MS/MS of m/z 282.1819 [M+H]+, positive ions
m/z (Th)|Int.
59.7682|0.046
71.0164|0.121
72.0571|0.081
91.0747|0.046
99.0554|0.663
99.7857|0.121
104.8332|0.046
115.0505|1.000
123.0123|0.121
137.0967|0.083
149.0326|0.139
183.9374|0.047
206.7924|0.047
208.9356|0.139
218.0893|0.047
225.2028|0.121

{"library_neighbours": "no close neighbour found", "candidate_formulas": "C14H23N3O3 (+2.4 ppm), C12H25F2N3S (+3.2 ppm), C13H28ClNO3 (-4.1 ppm), C9H24ClN7O (+5.5 ppm), C11H27N3O3S (-9.6 ppm); 11 CHNOPSFCl formulas within 10 ppm", "formula": "C14H23N3O3", "fragments": "137.0967 C9H13O+; 115.0505 C4H7N2O2+; 99.0554 C4H7N2O+", "groups": "amide; lactam; piperazine", "smiles": "CC1CCCC(NC(=O)C(=O)N2CCNC(=O)C2)CC1", "instrument": "Bruker timsTOF Pro 2", "collision_energy": "60 eV", "ccs": "195.6"}
